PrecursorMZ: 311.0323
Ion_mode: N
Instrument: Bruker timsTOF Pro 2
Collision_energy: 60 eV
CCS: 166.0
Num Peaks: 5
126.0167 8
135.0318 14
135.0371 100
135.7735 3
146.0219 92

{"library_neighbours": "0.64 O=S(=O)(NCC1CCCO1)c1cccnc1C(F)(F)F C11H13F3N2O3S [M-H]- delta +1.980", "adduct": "[M-H]-", "neutral_mass": "312.0392", "candidate_formulas": "C10H11F3N2O4S (+1.3 ppm), C9H13ClF4O5 (+2.6 ppm), C9H16ClF3O4S (-4.5 ppm), C7H11Cl2FN8O (-6.8 ppm), C12H9F5O4 (-8.1 ppm); 91 CHNOPSFCl formulas within 10 ppm", "formula": "C10H11F3N2O4S", "rdbe": "5", "groups": "carboxylic acid, sulfonamide, pyridine, trifluoromethyl", "smiles": "CN(CCC(=O)O)S(=O)(=O)c1cccnc1C(F)(F)F"}
